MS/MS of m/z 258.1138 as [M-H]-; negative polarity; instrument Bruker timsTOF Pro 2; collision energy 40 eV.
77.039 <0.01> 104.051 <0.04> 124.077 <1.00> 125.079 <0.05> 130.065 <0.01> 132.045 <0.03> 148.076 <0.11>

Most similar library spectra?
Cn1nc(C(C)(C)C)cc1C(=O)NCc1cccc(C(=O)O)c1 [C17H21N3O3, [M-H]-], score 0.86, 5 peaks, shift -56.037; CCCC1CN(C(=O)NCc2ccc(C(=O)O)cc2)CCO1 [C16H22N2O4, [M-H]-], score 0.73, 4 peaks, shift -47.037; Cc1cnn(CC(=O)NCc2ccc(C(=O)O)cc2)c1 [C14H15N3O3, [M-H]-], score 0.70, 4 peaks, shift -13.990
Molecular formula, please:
C15H17NO3
Can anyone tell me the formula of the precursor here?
C15H16NO3-
Rings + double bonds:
8
Functional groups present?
carboxylic acid; amide; benzene ring
Structure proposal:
c1ccc(CNC(=O)CC2C=CCC2)cc1C(=O)O
